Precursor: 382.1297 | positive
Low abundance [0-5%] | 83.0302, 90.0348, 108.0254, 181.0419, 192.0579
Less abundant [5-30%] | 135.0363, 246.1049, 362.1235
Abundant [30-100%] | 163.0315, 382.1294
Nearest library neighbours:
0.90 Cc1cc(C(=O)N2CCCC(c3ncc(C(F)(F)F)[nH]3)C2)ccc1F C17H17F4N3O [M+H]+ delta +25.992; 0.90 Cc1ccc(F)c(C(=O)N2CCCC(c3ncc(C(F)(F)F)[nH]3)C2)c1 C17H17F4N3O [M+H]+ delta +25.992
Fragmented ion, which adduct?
[M+H]+
Empirical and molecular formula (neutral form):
C17H15F4N5O
Annotate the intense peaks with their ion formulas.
362.1235 C17H15F3N5O+, 246.1049 C13H13FN3O+, 163.0315 C8H4FN2O+
Calc. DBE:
11
What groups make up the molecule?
amide; pyridine; piperidine; imidazole; pyrazole; trifluoromethyl; aryl fluoride
Propose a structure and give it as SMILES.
O=C(c1nc2ccccn2c1F)N1CCC(n2ccc(C(F)(F)F)n2)CC1
Which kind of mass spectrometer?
Bruker timsTOF Pro 2
Energy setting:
stepped 20/40/60 eV
CCS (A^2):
172.8
